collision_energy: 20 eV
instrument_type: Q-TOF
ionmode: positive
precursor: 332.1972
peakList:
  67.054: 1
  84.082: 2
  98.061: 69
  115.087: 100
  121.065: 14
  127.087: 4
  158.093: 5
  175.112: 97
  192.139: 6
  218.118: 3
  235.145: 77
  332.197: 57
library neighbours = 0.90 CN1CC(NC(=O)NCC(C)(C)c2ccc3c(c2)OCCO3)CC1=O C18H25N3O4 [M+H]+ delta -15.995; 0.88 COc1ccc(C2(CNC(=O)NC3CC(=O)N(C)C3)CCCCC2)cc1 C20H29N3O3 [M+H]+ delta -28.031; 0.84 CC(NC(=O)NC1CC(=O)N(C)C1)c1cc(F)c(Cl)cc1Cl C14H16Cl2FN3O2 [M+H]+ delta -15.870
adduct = [M+H]+
neutral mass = 331.1896
candidate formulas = C9H27FN7O3P (+0.7 ppm), C18H25N3O3 (+1.0 ppm), C14H29F3NO2P (+3.4 ppm), C11H22FN9O2 (+5.7 ppm), C15H29N3O3S (-9.2 ppm); 24 CHNOPSFCl formulas within 10 ppm
formula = C18H25N3O3
fragments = 235.145 C13H19N2O2+; 175.112 C12H15O+; 121.065 C8H9O+; 115.087 C5H11N2O+; 98.061 C5H8NO+
smiles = COc1ccc(C2(CNC(=O)NC3CC(=O)N(C)C3)CCC2)cc1
